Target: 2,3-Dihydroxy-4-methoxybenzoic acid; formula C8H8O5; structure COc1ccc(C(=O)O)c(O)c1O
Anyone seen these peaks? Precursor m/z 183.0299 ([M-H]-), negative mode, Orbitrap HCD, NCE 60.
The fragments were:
95.0132(3)
123.0081(17)
124.0159(100)
